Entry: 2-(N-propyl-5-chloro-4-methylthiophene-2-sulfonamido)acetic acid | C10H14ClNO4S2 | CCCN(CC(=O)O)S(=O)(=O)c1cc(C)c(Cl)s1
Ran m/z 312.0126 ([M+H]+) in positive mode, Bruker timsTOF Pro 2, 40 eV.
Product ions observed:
86.9999 , 459 / 109.9910 , 123 [CH4NO3S+]
118.9723 , 999 [C4H4ClS+] / 130.9720 , 570 [C5H4ClS+]
132.9880 , 104 [C5H6ClS+] / 146.9671 , 881
152.0387 , 50 [C4H10NO3S+] / 194.9340 , 568 [C5H4ClO2S2+]
